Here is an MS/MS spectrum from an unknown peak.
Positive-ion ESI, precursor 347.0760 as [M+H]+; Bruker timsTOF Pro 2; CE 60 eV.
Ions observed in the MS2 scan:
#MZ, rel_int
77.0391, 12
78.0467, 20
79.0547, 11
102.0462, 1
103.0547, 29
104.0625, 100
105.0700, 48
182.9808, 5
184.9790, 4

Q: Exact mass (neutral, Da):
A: 346.0681
Q: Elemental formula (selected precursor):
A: C17H20BrN2O+
Q: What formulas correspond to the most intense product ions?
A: 105.0700 C8H9+; 104.0625 C8H8+; 103.0547 C8H7+
Q: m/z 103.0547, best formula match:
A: C8H7+
Q: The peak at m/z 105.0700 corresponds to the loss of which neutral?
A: C9H11BrN2O
Q: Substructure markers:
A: 77.0391 = phenyl
Q: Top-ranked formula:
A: C17H19BrN2O
Q: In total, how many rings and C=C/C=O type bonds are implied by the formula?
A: 9
Q: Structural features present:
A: urea, benzene ring, aryl bromide
Q: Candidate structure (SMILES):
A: CC(NC(=O)NCCc1ccccc1)c1ccc(Br)cc1
